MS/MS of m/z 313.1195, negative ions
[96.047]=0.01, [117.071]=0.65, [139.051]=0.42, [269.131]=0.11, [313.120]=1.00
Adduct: [M-H]-
Formula: C17H18N2O4
Precursor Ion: C17H17N2O4-
Groups: carboxylic acid, amide, benzene ring, pyrrolidine
Smiles: CCc1nc(C(=O)N2CC(C(=O)O)C(c3ccccc3)C2)co1
Instrument: Bruker timsTOF Pro 2
Collision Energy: 20 eV
Ccs: 183.2
